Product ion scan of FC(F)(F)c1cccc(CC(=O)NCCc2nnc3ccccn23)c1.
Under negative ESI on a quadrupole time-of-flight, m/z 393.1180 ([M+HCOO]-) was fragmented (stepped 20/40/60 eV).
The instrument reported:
159.0424=100 C8H6F3-
187.0608=7 C9H7N4O-
347.1137=70 C17H14F3N4O-
